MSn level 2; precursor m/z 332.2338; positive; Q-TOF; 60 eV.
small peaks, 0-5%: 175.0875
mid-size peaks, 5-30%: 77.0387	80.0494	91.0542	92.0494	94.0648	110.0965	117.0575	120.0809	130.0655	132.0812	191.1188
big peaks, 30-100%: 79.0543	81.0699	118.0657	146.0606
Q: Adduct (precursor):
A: [M+H]+
Q: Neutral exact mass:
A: 331.2260
Q: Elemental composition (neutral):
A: C19H29N3O2
Q: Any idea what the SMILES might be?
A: CCN1C(=O)CC(CNC2CCC(OC)CC2)C1c1cccnc1
